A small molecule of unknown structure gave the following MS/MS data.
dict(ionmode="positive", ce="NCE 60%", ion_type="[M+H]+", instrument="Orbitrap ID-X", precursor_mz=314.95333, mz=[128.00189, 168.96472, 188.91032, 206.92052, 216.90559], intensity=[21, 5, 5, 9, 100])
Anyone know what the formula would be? C11H8BrClN2O2. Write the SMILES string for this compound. c1cc(Br)cc(C(=O)Nc2cc(C)on2)c1Cl. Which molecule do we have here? 5-bromo-2-chloro-N-(5-methyl-3-isoxazolyl)benzamide.
